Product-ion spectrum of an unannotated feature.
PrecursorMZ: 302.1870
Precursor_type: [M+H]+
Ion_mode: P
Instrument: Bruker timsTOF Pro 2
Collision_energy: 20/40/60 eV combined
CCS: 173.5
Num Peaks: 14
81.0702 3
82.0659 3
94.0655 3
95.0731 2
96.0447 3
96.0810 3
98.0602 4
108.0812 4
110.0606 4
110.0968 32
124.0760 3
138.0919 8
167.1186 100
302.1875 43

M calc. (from [M+H]+): 302.1870 - 1.0073 = 301.1797 Da
At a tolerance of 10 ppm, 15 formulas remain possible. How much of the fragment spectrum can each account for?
C14H24FN3O3 -1.5 ppm, 98%
C17H23N3O2 +2.3 ppm, 98%
C10H20FN9O +7.4 ppm, 98%
C14H27N3O2S -8.9 ppm, 98%
Equal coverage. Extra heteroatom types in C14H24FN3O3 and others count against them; C17H23N3O2 stands (+2.3 ppm, RDBE 8).
Interpretation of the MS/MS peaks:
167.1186 C9H15N2O+, loss of C8H9NO
138.0919 C8H12NO+, loss of C9H12N2O
124.0760 C7H10NO+, loss of C10H14N2O
110.0968 C7H12N+, loss of C10H12N2O2
110.0606 C6H8NO+, loss of C11H16N2O
108.0812 C7H10N+, loss of C10H14N2O2
98.0602 C5H8NO+, loss of C12H16N2O
96.0810 C6H10N+, loss of C11H14N2O2
82.0659 C5H8N+, loss of C12H16N2O2
Fragment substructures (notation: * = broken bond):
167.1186 *CN1CCCC2C(=O)N(C)CC21
138.0919 *CCCC1C(=O)N(C)CC1*
124.0760 *CCC1C(=O)N(C)CC1*
110.0606 *CC1C(=O)N(C)CC1*
Final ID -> CN1CC2C(CCCN2CC(=O)N(C)c2ccccc2)C1=O | C17H23N3O2
